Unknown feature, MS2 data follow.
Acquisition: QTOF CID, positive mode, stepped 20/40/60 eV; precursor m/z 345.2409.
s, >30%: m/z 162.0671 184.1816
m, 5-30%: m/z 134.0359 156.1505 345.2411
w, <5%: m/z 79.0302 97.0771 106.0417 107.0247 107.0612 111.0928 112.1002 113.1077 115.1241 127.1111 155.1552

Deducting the [M+H]+ adduct from the precursor gives 345.2409 - 1.0073 = 344.2336 Da.
Exam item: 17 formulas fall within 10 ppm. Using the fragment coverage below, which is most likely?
C18H28N6O +3.4 ppm, 100%
C22H32O3 -4.4 ppm, 91%
C13H28F4N6 +7.2 ppm, 94%
m/z 107.0247 fits C5H3N2O+ from C18H28N6O but has no sub-formula in C13H28F4N6.
Since C18H28N6O explains more fragment intensity than any rival, it was chosen (+3.4 ppm, RDBE 8).
Fragment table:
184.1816 C10H22N3+, loss of C8H7N3O
162.0671 C8H8N3O+, loss of C10H21N3
156.1505 C8H18N3+, loss of C10H11N3O
134.0359 C6H4N3O+, loss of C12H25N3
115.1241 C6H15N2+, loss of C12H14N4O
Output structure CCN1CCN(C2CCN(C(=O)Nc3cnc(C4CC4)nc3)C2)CC1, formula C18H28N6O.
